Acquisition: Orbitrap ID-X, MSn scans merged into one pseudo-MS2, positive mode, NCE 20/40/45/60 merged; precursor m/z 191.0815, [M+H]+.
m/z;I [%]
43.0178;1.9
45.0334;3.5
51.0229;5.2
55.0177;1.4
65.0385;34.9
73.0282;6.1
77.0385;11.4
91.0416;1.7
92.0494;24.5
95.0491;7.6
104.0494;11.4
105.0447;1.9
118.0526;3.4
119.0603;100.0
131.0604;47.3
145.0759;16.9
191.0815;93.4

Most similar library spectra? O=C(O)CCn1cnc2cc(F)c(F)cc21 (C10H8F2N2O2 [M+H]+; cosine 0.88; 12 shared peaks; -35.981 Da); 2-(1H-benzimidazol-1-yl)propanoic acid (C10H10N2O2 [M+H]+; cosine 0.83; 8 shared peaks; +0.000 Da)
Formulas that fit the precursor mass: C10H10N2O2 (0.0 ppm), C5H11ClN6 (+4.5 ppm)
Which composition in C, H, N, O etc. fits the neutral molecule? C10H10N2O2
Ion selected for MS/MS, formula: C10H11N2O2+
What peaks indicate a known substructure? 77.0385 = phenyl
What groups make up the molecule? carboxylic acid, benzene ring, imidazole
2D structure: O=C(O)CCn1cnc2ccccc21
